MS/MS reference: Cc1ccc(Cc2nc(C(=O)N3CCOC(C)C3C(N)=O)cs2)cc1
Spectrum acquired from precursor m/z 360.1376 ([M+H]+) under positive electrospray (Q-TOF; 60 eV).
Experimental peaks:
Peak m/z,RelativeIntensity,annotation
77.039,42,C6H5+
103.054,27,C8H7+
105.070,1000,C8H9+
137.042,40,
147.027,118,
148.034,356,
173.030,42,C10H7NS+
188.053,36,C11H10NS+
216.048,465,C12H10NOS+
CCS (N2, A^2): 182.4
